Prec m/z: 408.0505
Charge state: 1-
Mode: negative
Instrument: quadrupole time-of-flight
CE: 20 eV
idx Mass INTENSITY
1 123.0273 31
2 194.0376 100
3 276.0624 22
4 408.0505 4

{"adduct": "[M-H]-", "formula": "C19H20ClNO3S2", "fragments": "123.0273 C7H7S-", "groups": "amide; sulfone; thioether; benzene ring; aryl chloride", "smiles": "Cc1ccc(SCCNC(=O)C2(S(=O)(=O)c3ccc(Cl)cc3)CC2)cc1"}
